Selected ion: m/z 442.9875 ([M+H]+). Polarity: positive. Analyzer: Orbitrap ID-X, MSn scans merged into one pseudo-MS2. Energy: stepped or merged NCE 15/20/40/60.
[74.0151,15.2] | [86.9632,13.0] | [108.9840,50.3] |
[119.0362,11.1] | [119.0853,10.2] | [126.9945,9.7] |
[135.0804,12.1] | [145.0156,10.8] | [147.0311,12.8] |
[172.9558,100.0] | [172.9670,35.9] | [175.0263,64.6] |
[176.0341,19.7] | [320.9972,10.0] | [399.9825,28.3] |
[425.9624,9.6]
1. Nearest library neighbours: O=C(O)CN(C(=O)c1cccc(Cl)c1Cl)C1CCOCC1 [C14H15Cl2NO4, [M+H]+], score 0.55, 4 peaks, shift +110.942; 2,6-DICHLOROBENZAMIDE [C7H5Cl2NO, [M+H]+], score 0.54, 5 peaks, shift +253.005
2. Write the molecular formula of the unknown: C17H12Cl2N2O6S
3. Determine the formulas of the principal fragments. 399.9825 C16H12Cl2NO5S+, 172.9558 C7H3Cl2O+, 108.9840 C6H2Cl+
4. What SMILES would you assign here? CS(=O)(=O)Oc1ccc2c(NC(N)=O)c(C(=O)c3ccc(Cl)cc3Cl)oc2c1
5. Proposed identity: Lirimilast
